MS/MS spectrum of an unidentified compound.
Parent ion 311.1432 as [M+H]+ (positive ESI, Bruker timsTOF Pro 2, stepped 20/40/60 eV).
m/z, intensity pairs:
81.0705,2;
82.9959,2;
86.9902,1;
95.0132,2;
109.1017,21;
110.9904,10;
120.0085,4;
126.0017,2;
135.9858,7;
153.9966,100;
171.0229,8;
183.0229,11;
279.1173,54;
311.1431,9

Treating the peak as [M+H]+ leaves a neutral of 311.1432 - 1.0073 = 310.1359 Da.
Mass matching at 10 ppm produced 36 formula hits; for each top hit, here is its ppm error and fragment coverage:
C13H16F2N6O +1.8 ppm, 43%
C15H22N2O3S +2.6 ppm, 99%
C10H23ClN6OS +5.4 ppm, 80%
C15H22N2O3S is favoured by the fragmentation data (+2.6 ppm; RDBE 6).
The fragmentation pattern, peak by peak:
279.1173 C14H19N2O2S+, loss of methanol (CH4O)
153.9966 C6H4NO2S+, loss of C9H19NO
135.9858 C6H2NOS+, loss of C9H21NO2
110.9904 C5H3OS+, loss of C10H20N2O2
109.1017 C8H13+, loss of C7H10N2O3S
ID: CCCC1(COC)CCCN1C(=O)c1cc(C(N)=O)cs1  FORMULA: C15H22N2O3S
